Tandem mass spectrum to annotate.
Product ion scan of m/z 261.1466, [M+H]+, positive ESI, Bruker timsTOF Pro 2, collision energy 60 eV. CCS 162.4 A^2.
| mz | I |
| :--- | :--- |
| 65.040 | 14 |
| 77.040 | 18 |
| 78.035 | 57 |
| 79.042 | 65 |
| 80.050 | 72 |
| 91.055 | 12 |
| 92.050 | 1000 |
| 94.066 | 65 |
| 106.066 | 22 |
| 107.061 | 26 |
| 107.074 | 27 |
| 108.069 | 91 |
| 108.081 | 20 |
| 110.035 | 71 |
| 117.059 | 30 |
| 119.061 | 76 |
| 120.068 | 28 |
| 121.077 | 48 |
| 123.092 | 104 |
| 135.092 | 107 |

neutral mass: 260.1386
precursor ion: C12H17N6O+
formula: C12H16N6O
smiles: CN(C)c1ncccc1CNC(=O)Nc1cn[nH]c1
